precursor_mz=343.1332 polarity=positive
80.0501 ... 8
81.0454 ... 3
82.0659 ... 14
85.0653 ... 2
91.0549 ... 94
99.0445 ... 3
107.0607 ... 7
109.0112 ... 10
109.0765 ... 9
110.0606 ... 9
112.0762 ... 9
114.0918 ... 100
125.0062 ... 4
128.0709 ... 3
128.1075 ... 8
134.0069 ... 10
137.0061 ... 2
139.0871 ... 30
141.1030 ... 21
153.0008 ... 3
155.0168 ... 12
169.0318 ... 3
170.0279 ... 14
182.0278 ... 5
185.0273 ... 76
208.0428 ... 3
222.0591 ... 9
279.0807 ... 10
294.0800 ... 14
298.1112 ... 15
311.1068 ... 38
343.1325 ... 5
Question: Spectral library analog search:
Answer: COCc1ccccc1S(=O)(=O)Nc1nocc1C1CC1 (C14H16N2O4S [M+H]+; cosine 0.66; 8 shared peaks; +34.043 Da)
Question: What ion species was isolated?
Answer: [M+H]+
Question: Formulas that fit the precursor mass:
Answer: C8H20ClFN10S (-1.9 ppm), C15H22N2O5S (+2.9 ppm), C11H13F3N10 (-5.1 ppm), C12H20F2N2O7 (+6.0 ppm), C17H23ClO5 (+7.4 ppm); 73 CHNOPSFCl formulas within 10 ppm
Question: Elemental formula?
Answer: C15H22N2O5S
Question: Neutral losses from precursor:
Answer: CH4O (methanol) to 311.1068, CH3NO (formamide (or NH3 + CO)) to 298.1112
Question: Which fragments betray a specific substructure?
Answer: 91.0549 = benzyl/tropylium
Question: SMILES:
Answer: COCc1ccccc1S(=O)(=O)N1CCCC1(COC)C(N)=O
Question: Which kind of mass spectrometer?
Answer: Bruker timsTOF Pro 2
Question: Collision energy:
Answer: 20/40/60 eV combined
Question: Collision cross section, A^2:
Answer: 166.6
